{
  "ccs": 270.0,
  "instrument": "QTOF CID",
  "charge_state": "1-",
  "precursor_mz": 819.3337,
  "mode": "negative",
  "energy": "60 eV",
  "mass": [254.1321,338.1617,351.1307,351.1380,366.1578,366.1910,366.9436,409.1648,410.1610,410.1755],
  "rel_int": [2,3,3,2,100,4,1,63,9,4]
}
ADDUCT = [2M-H]-
FORMULA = C20H22N6O4
FRAGMENTS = 366.1578 C19H20N5O3-, 338.1617 C18H20N5O2-
RDBE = 13
SMILES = CC1(c2cccc(C(=O)NCC3CCn4ncc(C(N)=O)c4C3)c2)NC(=O)NC1=O
